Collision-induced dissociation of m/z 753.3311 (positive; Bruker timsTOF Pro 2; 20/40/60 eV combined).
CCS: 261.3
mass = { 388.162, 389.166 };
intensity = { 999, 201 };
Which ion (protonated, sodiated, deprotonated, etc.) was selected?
[2M+Na]+
Composition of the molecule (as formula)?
C19H22F3N3O
DBE:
9
